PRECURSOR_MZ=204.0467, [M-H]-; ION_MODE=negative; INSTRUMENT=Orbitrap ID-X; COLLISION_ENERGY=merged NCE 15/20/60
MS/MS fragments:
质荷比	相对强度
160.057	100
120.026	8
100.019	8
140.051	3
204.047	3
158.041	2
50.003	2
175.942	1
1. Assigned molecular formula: C11H8FNO2
2. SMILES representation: N#Cc1cc(F)cc(C2(C(=O)O)CC2)c1
3. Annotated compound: 1-(3-cyano-5-fluorophenyl)cyclopropane-1-carboxylic acid
